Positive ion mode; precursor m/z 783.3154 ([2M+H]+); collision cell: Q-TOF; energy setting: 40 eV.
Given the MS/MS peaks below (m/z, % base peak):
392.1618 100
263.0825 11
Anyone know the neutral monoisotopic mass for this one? 391.1532
Which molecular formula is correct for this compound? C22H21N3O4
Enter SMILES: Cc1ccc(-c2nnc(-c3ccc(C(=O)N4CCCCC4C(=O)O)cc3)o2)cc1
